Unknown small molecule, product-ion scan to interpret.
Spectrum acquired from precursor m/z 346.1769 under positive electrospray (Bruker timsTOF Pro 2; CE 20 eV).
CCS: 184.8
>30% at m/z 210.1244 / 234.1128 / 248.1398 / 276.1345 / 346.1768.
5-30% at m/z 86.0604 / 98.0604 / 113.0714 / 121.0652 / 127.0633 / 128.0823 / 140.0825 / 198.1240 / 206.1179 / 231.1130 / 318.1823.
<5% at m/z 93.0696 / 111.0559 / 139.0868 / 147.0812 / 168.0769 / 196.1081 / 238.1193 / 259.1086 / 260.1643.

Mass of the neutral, [M+H]+ basis: 346.1769 - 1.0073 = 345.1696 Da
The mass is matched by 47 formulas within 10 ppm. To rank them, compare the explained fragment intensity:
C18H23N3O4 +2.2 ppm, 100%
C12H24N7O3P +5.2 ppm, 100%
C11H20FN9O3 +6.7 ppm, 100%
C11H23N9O2S +0.2 ppm, 99%
C13H24ClN7O2 +4.7 ppm, 92%
Parsimony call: C18H23N3O4 (+2.2 ppm, RDBE 9) beats C12H24N7O3P, which covers the fragments equally but needs more heteroatom kinds.
Main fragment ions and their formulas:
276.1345 C14H18N3O3+, loss of C4H6O
234.1128 C13H16NO3+, loss of C5H8N2O
210.1244 C10H16N3O2+, loss of C8H8O2
140.0825 C6H10N3O+, loss of C12H14O3
121.0652 C8H9O+, loss of C10H15N3O3
Annotated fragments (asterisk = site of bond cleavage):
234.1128 *C1CN(C(=O)COc2ccc(C)cc2)CCO1
121.0652 *COc1ccc(C)cc1
Compound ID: 2-(4-methylphenoxy)-1-{2-[5-(propan-2-yl)-1,2,4-oxadiazol-3-yl]morpholin-4-yl}ethan-1-one; molecular formula C18H23N3O4; SMILES C(=O)(COc1ccc(C)cc1)N1CCOC(c2noc(C(C)C)n2)C1
